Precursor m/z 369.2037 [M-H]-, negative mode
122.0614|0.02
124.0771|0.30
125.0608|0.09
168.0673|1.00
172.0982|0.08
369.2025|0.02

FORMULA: C18H30N2O6
FRAGMENTS: 172.0982 C8H14NO3-; 168.0673 C8H10NO3-; 125.0608 C7H9O2-; 124.0771 C7H10NO-
SMILES: CCOC(=O)C1(COC)CCN(C(=O)NC2CCC(C(=O)O)CC2)CC1
NAME: 4-{[4-(ethoxycarbonyl)-4-(methoxymethyl)piperidine-1-carbonyl]amino}cyclohexane-1-carboxylic acid
INSTRUMENT: Bruker timsTOF Pro 2
COLLISION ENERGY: 40 eV
CCS: 193.2
